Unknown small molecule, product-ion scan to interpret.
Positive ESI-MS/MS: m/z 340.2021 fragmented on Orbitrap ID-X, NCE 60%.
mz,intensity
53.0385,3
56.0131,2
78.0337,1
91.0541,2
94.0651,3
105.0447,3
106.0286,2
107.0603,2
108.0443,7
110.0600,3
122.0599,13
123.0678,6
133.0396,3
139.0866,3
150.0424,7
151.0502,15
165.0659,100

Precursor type [M+H]+; M(neutral) = 340.2021 - 1.0073 = 339.1948 Da.
5 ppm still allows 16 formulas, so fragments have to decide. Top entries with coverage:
C12H27ClFN7O -0.4 ppm, 63%
C20H25N3O2 +0.4 ppm, 100%
C17H26FN3O3 -2.9 ppm, 100%
C13H22FN9O +5.0 ppm, 30%
Rather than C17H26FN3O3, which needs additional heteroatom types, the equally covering C20H25N3O2 is selected (+0.4 ppm, RDBE 10).
Given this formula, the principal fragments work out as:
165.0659 C8H9N2O2+, loss of C12H17N
151.0502 C7H7N2O2+, loss of C13H19N
150.0424 C7H6N2O2+, loss of C13H20N
139.0866 C7H11N2O+, loss of C13H15NO
133.0396 C7H5N2O+, loss of C13H21NO
123.0678 C7H9NO+, loss of C13H17N2O
122.0599 C7H8NO+, loss of C13H18N2O
110.0600 C6H8NO+, loss of C14H18N2O
108.0443 C6H6NO+, loss of C14H20N2O
Proposed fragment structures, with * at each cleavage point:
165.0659 *C(=O)NCc1ccc(OC)nc1
151.0502 *Oc1ccc(CNC(*)=O)cn1
150.0424 *Oc1ccc(CNC(*)=O)cn1
139.0866 *NCc1ccc(OC)nc1
Identified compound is 3-[(6-methoxypyridin-3-yl)methyl]-1-(4-phenylcyclohexyl)urea; C20H25N3O2; COc1ccc(CNC(=O)NC2CCC(c3ccccc3)CC2)cn1
Stereochemistry: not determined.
